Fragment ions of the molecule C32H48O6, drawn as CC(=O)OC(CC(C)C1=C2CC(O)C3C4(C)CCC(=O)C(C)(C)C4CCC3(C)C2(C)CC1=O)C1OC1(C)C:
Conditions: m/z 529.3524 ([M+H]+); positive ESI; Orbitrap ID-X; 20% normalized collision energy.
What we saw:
strong (>30%): 415.2843 451.3204 469.3307 529.3514
medium (5-30%): 413.2680 433.3095 511.3407
